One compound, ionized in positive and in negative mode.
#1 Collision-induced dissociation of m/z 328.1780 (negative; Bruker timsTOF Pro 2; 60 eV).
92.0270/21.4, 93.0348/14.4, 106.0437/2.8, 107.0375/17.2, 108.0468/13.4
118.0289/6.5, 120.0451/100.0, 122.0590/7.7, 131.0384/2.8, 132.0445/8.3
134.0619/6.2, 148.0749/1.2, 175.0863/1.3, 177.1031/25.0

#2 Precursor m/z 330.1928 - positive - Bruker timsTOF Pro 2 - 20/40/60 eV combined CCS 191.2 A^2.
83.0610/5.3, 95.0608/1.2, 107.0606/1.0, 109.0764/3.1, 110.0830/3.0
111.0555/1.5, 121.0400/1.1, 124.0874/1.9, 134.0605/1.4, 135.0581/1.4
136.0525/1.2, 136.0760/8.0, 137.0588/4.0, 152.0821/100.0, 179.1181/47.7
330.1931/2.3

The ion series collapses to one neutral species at 329.1853 from 328.1780 as [M-H]-; 329.1855 from 330.1928 as [M+H]+.
{"formula": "C17H23N5O2", "fragments": "from the [M-H]- precursor, 177.1031 C10H13N2O-; 132.0445 C8H6NO-; 120.0451 C7H6NO-; 108.0468 C6H6NO-; 93.0348 C6H5O-", "smiles": "Cc1nn(C)c(C)c1NC(=O)N1CCN(c2cccc(O)c2)CC1"}
